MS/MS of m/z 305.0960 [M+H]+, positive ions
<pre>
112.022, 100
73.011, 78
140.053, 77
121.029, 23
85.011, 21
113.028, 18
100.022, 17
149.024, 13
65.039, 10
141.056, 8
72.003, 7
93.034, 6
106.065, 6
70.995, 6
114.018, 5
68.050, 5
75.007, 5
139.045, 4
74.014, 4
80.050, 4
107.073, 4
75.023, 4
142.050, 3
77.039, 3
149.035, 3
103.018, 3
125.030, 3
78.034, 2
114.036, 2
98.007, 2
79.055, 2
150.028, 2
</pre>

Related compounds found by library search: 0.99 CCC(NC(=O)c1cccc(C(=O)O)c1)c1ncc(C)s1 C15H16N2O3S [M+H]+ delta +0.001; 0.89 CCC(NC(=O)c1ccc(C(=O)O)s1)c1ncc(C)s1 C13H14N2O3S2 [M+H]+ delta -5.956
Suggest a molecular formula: C15H16N2O3S
Assigned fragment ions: 149.024 C8H5O3+; 140.053 C7H10NS+; 121.029 C7H5O2+; 112.022 C5H6NS+; 100.022 C4H6NS+
Any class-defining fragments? 77.039 = phenyl
Anyone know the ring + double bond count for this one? 9
Deduced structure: c1(C(=O)O)ccc(C(=O)NC(CC)c2ncc(C)s2)cc1
Instrument: Bruker timsTOF Pro 2
Collision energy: 60 eV
CCS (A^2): 173.7
